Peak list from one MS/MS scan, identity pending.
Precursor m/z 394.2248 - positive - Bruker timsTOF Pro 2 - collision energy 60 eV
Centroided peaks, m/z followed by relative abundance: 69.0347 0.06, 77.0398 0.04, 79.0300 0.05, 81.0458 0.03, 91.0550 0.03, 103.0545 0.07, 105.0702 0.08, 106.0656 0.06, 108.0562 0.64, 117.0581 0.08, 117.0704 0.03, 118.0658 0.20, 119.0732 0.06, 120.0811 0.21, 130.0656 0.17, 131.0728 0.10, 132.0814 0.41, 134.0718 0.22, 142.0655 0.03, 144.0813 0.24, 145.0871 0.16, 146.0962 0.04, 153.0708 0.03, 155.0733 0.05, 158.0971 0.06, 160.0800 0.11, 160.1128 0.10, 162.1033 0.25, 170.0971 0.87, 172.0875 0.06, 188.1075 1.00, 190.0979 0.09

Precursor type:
[M+H]+
Monoisotopic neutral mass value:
393.2165
Q: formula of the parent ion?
C22H28N5O2+
MS2 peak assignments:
188.1075 C12H14NO+, 170.0971 C12H12N+, 162.1033 C9H12N3+, 132.0814 C9H10N+, 108.0562 C5H6N3+
The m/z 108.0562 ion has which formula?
C5H6N3+
Which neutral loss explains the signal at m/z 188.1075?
C10H14N4O
What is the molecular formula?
C22H27N5O2
Hydrogen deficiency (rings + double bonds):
12
Functional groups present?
amide; lactam; aniline nitrogen; benzene ring; piperidine
Identify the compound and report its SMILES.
CC(NC(=O)C1CCN(c2cnccn2)CC1)c1cccc(N2CCCC2=O)c1
